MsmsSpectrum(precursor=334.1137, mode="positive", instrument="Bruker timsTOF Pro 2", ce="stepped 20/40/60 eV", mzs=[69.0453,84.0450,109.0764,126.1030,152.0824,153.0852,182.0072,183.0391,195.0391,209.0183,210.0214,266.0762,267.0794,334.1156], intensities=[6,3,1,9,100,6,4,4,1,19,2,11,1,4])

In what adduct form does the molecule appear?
[M+H]+
Formula:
C15H16FN5OS
Which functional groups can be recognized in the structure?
urea, benzene ring, imidazole, thiazole, aryl fluoride
Please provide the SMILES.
Cc1cc2sc(NC(=O)NCCCn3ccnc3)nc2cc1F
Library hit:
3-(5-fluoro-6-methyl-1,3-benzothiazol-2-yl)-1-[3-(1H-imidazol-1-yl)propyl]urea
